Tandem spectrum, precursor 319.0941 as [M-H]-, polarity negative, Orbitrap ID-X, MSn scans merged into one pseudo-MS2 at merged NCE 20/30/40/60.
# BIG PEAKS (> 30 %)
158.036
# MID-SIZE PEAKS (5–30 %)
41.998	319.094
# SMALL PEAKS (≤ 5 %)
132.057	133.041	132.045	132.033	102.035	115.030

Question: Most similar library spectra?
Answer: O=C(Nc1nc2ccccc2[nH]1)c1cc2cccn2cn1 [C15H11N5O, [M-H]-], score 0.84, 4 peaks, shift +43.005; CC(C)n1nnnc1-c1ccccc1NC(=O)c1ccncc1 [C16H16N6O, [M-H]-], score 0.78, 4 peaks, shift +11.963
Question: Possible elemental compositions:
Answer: C11H13ClN10 (+0.2 ppm), C16H12N6O2 (-2.5 ppm), C18H15F3O2 (-3.2 ppm), C12H23ClF2O3S (-3.4 ppm), C13H21FN2O2S2 (-4.6 ppm); 36 CHNOPSFCl formulas within 5 ppm
Question: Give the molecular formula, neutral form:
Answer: C16H12N6O2
Question: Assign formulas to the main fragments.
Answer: 158.036 C8H4N3O-; 132.057 C7H6N3-; 41.998 CNO-
Question: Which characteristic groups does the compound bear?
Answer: amide; benzene ring; imidazole
Question: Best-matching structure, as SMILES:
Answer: O=C(Cn1nnc2ccccc2c1=O)Nc1nc2ccccc2[nH]1
